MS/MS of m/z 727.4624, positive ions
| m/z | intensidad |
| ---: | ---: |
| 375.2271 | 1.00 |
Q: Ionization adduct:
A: [2M+Na]+
Q: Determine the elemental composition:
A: C19H32N2O4
Q: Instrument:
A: Bruker timsTOF Pro 2
Q: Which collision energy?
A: 20 eV
Q: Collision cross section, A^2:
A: 290.0
